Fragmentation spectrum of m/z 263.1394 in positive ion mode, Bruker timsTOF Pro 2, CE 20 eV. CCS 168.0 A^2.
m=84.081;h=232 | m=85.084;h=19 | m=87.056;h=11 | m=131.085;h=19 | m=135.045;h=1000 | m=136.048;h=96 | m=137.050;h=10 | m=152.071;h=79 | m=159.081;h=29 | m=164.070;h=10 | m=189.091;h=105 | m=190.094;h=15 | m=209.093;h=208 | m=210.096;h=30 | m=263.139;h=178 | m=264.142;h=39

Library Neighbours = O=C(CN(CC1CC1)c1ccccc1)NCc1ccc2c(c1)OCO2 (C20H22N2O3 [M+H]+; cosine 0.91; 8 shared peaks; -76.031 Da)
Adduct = [M+H]+
Formula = C14H18N2O3
Precursor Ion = C14H19N2O3+
Groups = amide; secondary amine; benzene ring
Smiles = O=C(CNCC1CC1)NCc1cccc2c1OCO2
